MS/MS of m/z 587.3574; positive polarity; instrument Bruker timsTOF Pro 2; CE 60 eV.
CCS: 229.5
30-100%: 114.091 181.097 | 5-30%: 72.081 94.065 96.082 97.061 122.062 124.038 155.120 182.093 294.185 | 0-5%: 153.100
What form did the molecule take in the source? [2M+H]+
Which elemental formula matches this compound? C15H23N3O3
Give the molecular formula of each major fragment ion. 155.120 C8H15N2O+; 122.062 C7H8NO+; 96.082 C6H10N+; 94.065 C6H8N+; 72.081 C4H10N+
Identify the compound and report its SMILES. C=CC1OCCC1NC(=O)NCC1CC(=O)N(C2CC2)C1
Name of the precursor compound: rac-1-[(1-cyclopropyl-5-oxopyrrolidin-3-yl)methyl]-3-[(2R,3S)-2-ethenyloxolan-3-yl]urea
